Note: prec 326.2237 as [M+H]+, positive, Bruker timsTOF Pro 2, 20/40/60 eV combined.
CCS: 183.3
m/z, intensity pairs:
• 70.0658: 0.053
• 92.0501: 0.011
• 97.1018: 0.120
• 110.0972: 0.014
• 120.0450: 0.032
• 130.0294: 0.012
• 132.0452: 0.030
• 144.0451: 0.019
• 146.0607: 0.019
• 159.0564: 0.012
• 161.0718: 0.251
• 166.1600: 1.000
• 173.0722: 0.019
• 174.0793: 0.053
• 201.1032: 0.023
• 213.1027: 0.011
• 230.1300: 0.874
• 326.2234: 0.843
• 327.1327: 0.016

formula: C20H27N3O
smiles: CC1CCC(N(Cc2nc3ccccc3c(=O)n2C)C2CC2)CC1
